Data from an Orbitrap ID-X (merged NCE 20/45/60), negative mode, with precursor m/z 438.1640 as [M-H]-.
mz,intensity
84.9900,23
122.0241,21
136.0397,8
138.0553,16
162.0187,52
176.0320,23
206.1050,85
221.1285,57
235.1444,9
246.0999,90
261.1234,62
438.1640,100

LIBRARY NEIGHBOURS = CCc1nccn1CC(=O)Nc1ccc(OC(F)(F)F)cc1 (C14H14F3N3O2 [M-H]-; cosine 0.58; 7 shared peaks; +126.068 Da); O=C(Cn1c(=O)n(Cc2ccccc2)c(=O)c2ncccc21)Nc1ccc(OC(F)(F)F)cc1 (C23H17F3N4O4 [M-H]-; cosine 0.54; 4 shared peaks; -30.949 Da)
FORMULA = C21H24F3N3O4
PRECURSOR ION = C21H23F3N3O4-
GROUPS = amide; methoxy; tertiary amine; benzene ring; pyridine; piperidine; trifluoromethyl
SMILES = COc1cn(CC(=O)Nc2ccc(OC(F)(F)F)cc2)c(CN2CCCCC2)cc1=O
